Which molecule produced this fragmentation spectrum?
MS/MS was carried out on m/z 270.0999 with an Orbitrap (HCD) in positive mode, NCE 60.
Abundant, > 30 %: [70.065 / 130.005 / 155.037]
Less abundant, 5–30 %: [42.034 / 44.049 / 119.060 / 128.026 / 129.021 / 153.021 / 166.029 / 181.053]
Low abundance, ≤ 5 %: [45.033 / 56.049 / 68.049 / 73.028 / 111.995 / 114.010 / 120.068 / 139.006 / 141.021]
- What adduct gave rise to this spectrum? [M+H]+
- Formula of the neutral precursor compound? C12H16ClN3O2
- Give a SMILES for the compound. CC(C(=O)O)N1CCN(c2ccc(Cl)cn2)CC1
- Substance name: 2-[4-(5-chloropyridin-2-yl)piperazin-1-yl]propanoic acid
